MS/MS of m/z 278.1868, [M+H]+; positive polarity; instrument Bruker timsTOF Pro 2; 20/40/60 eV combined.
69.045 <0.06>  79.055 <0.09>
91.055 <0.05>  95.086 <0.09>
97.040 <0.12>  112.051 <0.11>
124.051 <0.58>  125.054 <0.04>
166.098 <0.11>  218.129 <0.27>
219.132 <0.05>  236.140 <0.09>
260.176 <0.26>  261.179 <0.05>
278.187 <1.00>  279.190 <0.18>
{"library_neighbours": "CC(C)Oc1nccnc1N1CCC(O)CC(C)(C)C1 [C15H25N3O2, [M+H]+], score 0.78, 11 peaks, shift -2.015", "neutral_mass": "277.1790", "formula": "C15H23N3O2", "precursor_ion": "C15H24N3O2+", "fragments": "260.176 C15H22N3O+; 218.129 C12H16N3O+; 166.098 C8H12N3O+; 124.051 C5H6N3O+; 97.040 C4H5N2O+", "neutral_losses": "H2O (water) to 260.176", "smiles": "CCCOc1nccnc1N1CC2CCC(O)CC2C1"}
